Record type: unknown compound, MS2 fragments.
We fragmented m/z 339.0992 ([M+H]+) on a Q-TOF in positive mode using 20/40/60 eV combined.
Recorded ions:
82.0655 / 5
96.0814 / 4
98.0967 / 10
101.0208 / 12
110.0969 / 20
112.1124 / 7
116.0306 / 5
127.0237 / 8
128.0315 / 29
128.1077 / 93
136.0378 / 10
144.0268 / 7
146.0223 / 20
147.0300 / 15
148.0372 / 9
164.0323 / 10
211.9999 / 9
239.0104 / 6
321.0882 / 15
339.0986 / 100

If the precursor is [M+H]+, then M = 339.0992 - 1.0073 = 338.0919 Da.
Mass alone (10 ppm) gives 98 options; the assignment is C13H17F3N2O3S, error +2.1 ppm, RDBE 5.
Explained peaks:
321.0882 C13H16F3N2O2S+, loss of water (H2O)
211.9999 C6H5F3NO2S+, loss of C7H13NO
148.0372 C6H5F3N+, loss of C7H13NO3S
146.0223 C6H3F3N+, loss of C7H15NO3S
128.1077 C7H14NO+, loss of C6H4F3NO2S
110.0969 C7H12N+, loss of C6H6F3NO3S
98.0967 C6H12N+, loss of C7H6F3NO3S
The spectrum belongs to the C13H17F3N2O3S compound CC1CCCN(S(=O)(=O)c2ccc(C(F)(F)F)nc2)C1CO.
